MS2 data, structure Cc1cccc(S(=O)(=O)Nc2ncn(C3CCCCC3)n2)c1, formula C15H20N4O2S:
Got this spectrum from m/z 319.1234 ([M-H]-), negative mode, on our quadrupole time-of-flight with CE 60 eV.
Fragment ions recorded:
strong (>30%): 91.055 [C7H7-] 155.017 [C7H7O2S-]
medium (5-30%): 63.963 [O2S-] 107.050 171.067 172.075 195.023 235.029 [C9H7N4O2S-]
weak (<5%): 66.010 [C2N3-] 82.028 116.050 131.061 [C8H7N2-]
CCS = 178.9
